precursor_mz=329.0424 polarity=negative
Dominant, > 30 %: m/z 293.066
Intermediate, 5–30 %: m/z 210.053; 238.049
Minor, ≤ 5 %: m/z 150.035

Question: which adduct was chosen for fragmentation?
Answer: [M-H]-
Question: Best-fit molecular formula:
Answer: C13H10ClF3N4O
Question: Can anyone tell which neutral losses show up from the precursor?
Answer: ClH (hydrogen chloride) to 293.066
Question: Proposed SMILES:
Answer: C1CC1(C(=O)Nc1nnc[nH]1)c1cc(C(F)(F)F)ccc1Cl
Question: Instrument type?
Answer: Bruker timsTOF Pro 2
Question: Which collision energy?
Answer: stepped 20/40/60 eV
Question: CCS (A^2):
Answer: 169.2
